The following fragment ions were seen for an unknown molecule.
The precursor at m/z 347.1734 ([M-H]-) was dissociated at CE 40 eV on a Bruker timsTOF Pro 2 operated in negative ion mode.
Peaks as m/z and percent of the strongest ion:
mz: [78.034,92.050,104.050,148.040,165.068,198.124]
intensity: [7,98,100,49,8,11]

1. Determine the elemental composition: C17H24N4O4
2. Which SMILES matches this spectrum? CN(C)C(=O)N1CCC(C(=O)NC(Cc2ccncc2)C(=O)O)CC1
